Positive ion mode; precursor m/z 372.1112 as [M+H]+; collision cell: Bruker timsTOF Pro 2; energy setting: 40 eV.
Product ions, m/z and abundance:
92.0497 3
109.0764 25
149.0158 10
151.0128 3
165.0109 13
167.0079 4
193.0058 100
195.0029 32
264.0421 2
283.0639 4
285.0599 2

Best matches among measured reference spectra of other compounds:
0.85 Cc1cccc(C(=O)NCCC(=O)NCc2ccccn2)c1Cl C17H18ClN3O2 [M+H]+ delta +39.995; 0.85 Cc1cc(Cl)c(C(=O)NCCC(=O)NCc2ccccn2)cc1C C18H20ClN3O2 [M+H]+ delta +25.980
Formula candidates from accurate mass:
C19H18ClN3O3 (+0.7 ppm), C13H19F2NO9 (+3.1 ppm), C12H12F3N9O2 (-7.2 ppm); 113 CHNOPSFCl formulas within 10 ppm
What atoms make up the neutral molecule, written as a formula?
C19H18ClN3O3
Precursor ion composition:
C19H19ClN3O3+
Predicted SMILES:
Cc1ccnc(NC(=O)CN(C)C(=O)C2=Cc3cc(Cl)ccc3OC2)c1
